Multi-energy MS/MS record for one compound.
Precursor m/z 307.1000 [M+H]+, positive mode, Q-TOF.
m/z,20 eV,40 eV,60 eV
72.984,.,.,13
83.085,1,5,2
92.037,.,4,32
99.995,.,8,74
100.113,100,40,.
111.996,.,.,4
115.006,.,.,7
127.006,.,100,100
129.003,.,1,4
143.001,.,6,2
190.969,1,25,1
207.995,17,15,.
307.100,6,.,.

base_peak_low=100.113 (C6H14N+); base_peak_high=127.006 (C5H4ClN2+)
Annotate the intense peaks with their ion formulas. 207.995 C5H7ClN3O2S+, 190.969 C5H4ClN2O2S+, 127.006 C5H4ClN2+, 100.113 C6H14N+, 92.037 C5H4N2+. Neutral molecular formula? C11H19ClN4O2S. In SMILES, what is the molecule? CC(C)C(C)(CN)NS(=O)(=O)c1cc(Cl)cnc1N. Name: 2-amino-N-(1-amino-2,3-dimethylbutan-2-yl)-5-chloropyridine-3-sulfonamide.
